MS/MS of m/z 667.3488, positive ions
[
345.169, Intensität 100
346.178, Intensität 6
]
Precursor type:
[2M+Na]+
Which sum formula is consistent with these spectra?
C19H22N4O
What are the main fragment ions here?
345.169 C19H22N4NaO+
Instrument:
Bruker timsTOF Pro 2
CE:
stepped 20/40/60 eV
CCS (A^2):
247.4
